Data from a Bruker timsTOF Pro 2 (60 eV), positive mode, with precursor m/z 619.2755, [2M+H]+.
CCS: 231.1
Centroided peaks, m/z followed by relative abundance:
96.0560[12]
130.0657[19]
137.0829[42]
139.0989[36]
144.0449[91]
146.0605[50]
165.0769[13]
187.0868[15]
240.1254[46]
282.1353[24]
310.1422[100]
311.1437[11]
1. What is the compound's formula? C15H15N7O
2. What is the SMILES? Cc1nnc2n1CCN(C(=O)c1cn(-c3ccccc3)nn1)C2
